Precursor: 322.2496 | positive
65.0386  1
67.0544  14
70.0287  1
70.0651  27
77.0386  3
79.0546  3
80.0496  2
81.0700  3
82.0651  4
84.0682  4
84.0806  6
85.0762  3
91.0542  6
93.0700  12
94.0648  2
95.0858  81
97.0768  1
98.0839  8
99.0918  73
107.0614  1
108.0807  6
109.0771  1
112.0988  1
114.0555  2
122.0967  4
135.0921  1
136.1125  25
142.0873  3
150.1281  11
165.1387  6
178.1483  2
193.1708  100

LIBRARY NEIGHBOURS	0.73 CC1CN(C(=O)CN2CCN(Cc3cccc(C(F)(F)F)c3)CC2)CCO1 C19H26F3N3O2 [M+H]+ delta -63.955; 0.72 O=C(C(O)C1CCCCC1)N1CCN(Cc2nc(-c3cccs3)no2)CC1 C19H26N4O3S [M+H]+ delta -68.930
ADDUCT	[M+H]+
CANDIDATE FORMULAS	C11H31N9S (0.0 ppm), C15H32FN3O3 (-1.4 ppm), C18H31N3O2 (+2.2 ppm), C15H35N3O2S (-8.3 ppm); 10 CHNOPSFCl formulas within 10 ppm
FORMULA	C18H31N3O2
FRAGMENTS	193.1708 C12H21N2+; 99.0918 C5H11N2+; 95.0858 C7H11+
SMILES	O=C(CCN1CCN(C2CC3CCC2C3)CC1)N1CCOCC1
INSTRUMENT	Bruker timsTOF Pro 2
COLLISION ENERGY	60 eV
CCS	186.3
